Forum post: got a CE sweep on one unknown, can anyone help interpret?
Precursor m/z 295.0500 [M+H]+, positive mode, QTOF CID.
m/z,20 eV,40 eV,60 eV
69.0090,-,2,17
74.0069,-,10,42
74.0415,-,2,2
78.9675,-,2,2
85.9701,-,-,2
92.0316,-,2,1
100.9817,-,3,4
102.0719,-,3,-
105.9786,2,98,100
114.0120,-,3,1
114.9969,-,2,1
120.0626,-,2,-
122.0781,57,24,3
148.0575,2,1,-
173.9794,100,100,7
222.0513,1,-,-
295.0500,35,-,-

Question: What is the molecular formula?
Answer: C9H12F2N4OS2
Question: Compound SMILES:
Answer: CSc1nsc(NC(=O)N(CC(F)F)C2CC2)n1
